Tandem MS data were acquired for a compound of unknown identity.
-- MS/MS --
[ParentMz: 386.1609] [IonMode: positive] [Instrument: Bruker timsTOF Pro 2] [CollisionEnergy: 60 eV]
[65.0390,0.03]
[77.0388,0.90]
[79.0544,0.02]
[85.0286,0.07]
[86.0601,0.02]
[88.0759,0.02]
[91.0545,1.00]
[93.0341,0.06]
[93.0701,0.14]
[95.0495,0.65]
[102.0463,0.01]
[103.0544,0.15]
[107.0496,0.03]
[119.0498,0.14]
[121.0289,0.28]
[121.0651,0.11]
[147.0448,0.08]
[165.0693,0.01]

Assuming [M+H]+, what neutral mass results? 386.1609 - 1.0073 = 385.1536 Da.
87 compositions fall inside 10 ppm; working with C21H23NO6 (+2.8 ppm; RDBE 11).
The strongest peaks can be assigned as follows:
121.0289 C7H5O2+, loss of C14H19NO4
119.0498 C8H7O+, loss of C13H17NO5
103.0544 C8H7+, loss of C13H17NO6
95.0495 C6H7O+, loss of C15H17NO5
93.0701 C7H9+, loss of C14H15NO6
91.0545 C7H7+, loss of C14H17NO6
77.0388 C6H5+, loss of C15H19NO6; phenyl
Give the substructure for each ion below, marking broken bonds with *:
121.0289 *Oc1ccccc1C(*)=O
119.0498 *CCOc1ccccc1
95.0495 *Oc1ccccc1
77.0388 *c1ccccc1
Best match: 2-{4-[2-(2-phenoxyethoxy)benzoyl]morpholin-2-yl}acetic acid (C21H23NO6), SMILES O=C(O)CC1CN(C(=O)c2ccccc2OCCOc2ccccc2)CCO1
